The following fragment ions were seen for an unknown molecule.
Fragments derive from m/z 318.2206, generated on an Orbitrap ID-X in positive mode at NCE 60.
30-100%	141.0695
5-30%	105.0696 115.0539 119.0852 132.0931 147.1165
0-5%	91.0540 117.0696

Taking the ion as [M+H]+, the neutral mass is 318.2206 - 1.0073 = 317.2133 Da.
My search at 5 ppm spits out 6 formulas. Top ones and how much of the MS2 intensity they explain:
C13H25F2N7 -2.0 ppm, 23%
C23H27N -3.2 ppm, 100%
C16H32NO3P +4.2 ppm, 7%
Taking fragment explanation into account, C23H27N ranks highest (-3.2 ppm; RDBE 11).
Reading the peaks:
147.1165 C11H15+, loss of C12H13N
141.0695 C11H9+, loss of C12H19N
132.0931 C10H12+, loss of C13H16N
119.0852 C9H11+, loss of C14H17N
115.0539 C9H7+, loss of C14H21N
These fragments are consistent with butenafine, C23H27N (CN(Cc1ccc(C(C)(C)C)cc1)Cc1cccc2ccccc12).
